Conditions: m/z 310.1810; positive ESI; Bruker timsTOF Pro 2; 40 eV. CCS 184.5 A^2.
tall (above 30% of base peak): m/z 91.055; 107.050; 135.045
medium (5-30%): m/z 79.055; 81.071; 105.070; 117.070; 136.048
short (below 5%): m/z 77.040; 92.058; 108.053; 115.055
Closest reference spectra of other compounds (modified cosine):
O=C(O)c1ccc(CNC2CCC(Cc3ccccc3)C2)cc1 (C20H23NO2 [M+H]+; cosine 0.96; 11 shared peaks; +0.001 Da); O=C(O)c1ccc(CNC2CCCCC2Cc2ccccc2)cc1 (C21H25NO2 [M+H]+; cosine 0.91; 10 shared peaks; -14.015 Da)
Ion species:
[M+H]+
Formula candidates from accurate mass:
C20H23NO2 (+2.7 ppm), C13H28FN3S2 (+9.2 ppm), C14H28ClNO4 (+9.8 ppm); 20 CHNOPSFCl formulas within 10 ppm
Predicted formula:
C20H23NO2
Fragment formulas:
135.045 C8H7O2+, 107.050 C7H7O+, 91.055 C7H7+
Telltale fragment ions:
91.055 = benzyl/tropylium; 77.040 = phenyl
Can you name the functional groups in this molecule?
carboxylic acid, secondary amine, benzene ring
What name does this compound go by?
4-{[(3-methyl-3-phenylcyclopentyl)amino]methyl}benzoic acid
SMILES:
CC1(c2ccccc2)CCC(NCc2ccc(C(=O)O)cc2)C1
